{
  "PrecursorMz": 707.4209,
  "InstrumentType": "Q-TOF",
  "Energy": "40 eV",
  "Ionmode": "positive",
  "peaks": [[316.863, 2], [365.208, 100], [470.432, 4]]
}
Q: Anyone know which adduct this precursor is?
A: [2M+Na]+
Q: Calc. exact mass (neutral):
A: 342.2168
Q: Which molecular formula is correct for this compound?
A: C18H26N6O
Q: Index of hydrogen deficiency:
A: 9
Q: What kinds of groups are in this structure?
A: methoxy; pyrrolidine
Q: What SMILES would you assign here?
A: C1(C2CC2)CN(c2nccnc2C(C)C)CC1c1nc(COC)n[nH]1
